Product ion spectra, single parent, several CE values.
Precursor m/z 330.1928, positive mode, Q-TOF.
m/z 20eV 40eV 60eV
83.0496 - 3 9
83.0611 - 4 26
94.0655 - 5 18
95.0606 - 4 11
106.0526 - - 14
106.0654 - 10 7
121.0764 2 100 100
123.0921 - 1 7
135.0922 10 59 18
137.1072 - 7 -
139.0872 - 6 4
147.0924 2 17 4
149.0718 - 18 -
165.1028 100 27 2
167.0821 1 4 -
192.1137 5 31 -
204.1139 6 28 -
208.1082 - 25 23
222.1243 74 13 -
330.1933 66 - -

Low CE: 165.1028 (C9H13N2O+) most intense. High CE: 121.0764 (C7H9N2+) most intense.
1. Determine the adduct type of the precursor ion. [M+H]+
2. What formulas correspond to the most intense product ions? 222.1243 C11H16N3O2+; 208.1082 C10H14N3O2+; 204.1139 C11H14N3O+; 192.1137 C10H14N3O+; 165.1028 C9H13N2O+; 149.0718 C8H9N2O+; 147.0924 C9H11N2+; 135.0922 C8H11N2+
3. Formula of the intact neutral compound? C17H23N5O2
4. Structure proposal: CN(C)c1ccnc(C(=O)NC2CCOC(c3cncn3C)C2)c1
